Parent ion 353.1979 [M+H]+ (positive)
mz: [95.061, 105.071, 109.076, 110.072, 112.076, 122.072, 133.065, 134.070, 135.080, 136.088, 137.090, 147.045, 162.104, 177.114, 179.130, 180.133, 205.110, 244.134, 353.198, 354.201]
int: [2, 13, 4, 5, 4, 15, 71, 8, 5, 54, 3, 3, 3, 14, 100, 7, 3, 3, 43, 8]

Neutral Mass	352.1899
Formula	C20H24N4O2
Rdbe	11
Name	2-(3,4-dihydro-2H-1-benzopyran-4-yl)-1-[4-(2-methylpyrimidin-4-yl)piperazin-1-yl]ethan-1-one
Smiles	Cc1nccc(N2CCN(C(=O)CC3CCOc4ccccc43)CC2)n1
Instrument	Bruker timsTOF Pro 2
Collision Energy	40 eV
Ccs	181.2
